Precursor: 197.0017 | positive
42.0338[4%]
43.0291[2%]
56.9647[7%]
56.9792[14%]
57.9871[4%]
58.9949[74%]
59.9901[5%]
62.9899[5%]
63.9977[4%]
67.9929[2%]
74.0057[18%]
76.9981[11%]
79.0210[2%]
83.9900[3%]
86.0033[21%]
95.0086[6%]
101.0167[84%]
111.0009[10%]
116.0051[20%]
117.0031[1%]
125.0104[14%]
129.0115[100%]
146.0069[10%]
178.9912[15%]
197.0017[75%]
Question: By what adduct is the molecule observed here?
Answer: [M+H]+
Question: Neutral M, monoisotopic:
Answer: 195.9943
Question: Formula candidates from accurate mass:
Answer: C7H4N2O3S (+0.8 ppm), C5H6F2N2S2 (+1.9 ppm), C6H6ClFO4 (+2.9 ppm); 7 CHNOPSFCl formulas within 5 ppm
Question: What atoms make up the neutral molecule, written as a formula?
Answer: C7H4N2O3S
Question: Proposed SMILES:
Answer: c1csc2ncc(C(=O)O)c(=O)n12
Question: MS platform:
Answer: Orbitrap ID-X, MSn scans merged into one pseudo-MS2
Question: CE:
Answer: stepped or merged NCE 20/40/45/60
